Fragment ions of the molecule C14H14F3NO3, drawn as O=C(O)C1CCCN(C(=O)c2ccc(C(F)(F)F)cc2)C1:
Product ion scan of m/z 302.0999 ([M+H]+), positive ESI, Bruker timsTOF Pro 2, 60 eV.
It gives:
95.029:6 125.020:3[C7H3F2+] 145.027:100[C7H4F3+] 173.024:15[C10H5O3+]
CCS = 163.0
